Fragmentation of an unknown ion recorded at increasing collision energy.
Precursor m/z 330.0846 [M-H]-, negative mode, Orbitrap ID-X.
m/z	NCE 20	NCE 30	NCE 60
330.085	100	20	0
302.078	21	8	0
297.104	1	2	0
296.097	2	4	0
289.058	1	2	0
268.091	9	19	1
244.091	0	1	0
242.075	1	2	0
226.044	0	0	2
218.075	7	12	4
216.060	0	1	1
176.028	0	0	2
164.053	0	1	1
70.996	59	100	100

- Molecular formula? C15H17N5S2
- Assigned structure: Cc1nnsc1CNc1ncnc2sc3c(c12)CCC(C)C3
